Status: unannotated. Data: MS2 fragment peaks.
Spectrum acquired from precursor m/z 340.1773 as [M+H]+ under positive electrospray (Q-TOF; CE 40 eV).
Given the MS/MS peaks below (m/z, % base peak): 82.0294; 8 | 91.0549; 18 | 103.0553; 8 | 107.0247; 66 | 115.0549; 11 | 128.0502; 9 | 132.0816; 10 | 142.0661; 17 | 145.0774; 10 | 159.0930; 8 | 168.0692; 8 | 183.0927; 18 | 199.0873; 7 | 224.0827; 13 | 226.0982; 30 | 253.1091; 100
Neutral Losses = C4H9NO (morpholine) to 253.1091
Formula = C18H21N5O2
Smiles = Cc1noc2ncnc(NCC(c3ccccc3)N3CCOCC3)c12
Name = 3-methyl-N-[2-(morpholin-4-yl)-2-phenylethyl]-[1,2]oxazolo[5,4-d]pyrimidin-4-amine
